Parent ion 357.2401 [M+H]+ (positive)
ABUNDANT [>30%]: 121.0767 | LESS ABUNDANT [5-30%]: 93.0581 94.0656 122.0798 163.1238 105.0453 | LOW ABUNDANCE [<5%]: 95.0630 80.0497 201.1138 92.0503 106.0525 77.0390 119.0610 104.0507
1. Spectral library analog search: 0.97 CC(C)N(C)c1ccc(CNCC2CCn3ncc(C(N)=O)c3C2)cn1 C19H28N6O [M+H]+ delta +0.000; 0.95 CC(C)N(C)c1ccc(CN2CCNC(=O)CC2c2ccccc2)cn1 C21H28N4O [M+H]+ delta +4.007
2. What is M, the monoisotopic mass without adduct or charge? 356.2325
3. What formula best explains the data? C19H28N6O
4. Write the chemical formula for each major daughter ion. 163.1238 C10H15N2+; 121.0767 C7H9N2+; 105.0453 C6H5N2+; 94.0656 C6H8N+; 93.0581 C6H7N+
5. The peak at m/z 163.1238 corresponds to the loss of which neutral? C9H14N4O
6. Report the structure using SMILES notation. C1CC(NCc2ccc(N(C)C(C)C)nc2)C(c2cnn(C)c2)NC1=O
7. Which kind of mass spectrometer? Bruker timsTOF Pro 2
8. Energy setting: 60 eV
9. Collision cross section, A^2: 189.0
